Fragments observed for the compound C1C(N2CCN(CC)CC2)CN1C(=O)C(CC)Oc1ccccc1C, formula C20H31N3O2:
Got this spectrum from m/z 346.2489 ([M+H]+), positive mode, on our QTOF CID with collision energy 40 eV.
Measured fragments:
big peaks: 84.081 111.092 153.140 224.177. mid-size peaks: 96.081 97.078 121.066 124.100 125.108 138.116 149.097 210.197.
CCS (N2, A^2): 181.0
